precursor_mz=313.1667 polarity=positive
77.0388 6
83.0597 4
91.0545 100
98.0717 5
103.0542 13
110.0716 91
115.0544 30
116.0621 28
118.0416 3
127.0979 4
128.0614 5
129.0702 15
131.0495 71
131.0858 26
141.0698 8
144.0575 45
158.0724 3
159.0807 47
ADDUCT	[M+H]+
CANDIDATE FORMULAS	C17H20N4O2 (+2.6 ppm), C11H22F2N4O4 (-4.8 ppm), C10H17FN10O (+7.5 ppm), C14H24N4O2S (-8.2 ppm), C14H21F5N2 (-9.8 ppm); 31 CHNOPSFCl formulas within 10 ppm
FORMULA	C17H20N4O2
SMILES	CCc1oc2ccccc2c1CC(=O)NCCc1ncn(C)n1
INSTRUMENT	Bruker timsTOF Pro 2
COLLISION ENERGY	60 eV
CCS	175.2
